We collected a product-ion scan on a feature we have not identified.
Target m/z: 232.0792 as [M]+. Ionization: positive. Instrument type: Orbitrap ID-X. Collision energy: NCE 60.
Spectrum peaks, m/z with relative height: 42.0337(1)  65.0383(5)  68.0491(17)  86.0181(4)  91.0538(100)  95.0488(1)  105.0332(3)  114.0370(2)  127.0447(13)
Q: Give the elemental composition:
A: C13H14NOS+
Q: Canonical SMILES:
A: [n+]1(CC(=O)c2ccccc2)csc(C)c1C
Q: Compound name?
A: Alagebrium
